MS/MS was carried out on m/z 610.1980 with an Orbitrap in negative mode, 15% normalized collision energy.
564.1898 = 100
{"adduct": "[M+HCOO]-", "candidate_formulas": "C21H36F4N3O6PS (-0.1 ppm), C20H32F5N5O6S (+0.8 ppm), C31H28ClN7O2 (+0.9 ppm), C18H36Cl2F2N9O3P (-4.6 ppm); 258 CHNOPSFCl formulas within 5 ppm", "formula": "C31H28ClN7O2", "precursor_ion": "C32H29ClN7O4-", "fragments": "564.1898 C31H27ClN7O2-", "name": "THZ1", "smiles": "c1(NC(=O)c2ccc(NC(=O)C=CCN(C)C)cc2)cccc(Nc2ncc(Cl)c(-c3c[nH]c4ccccc34)n2)c1"}
